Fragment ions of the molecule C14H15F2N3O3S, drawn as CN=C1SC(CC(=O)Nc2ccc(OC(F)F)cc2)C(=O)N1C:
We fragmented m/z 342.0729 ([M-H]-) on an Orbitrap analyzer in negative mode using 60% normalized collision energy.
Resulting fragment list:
84.0449;100 | 103.0329;43 | 107.0370;68 | 118.0293;14 | 138.0356;11 | 158.0415;55
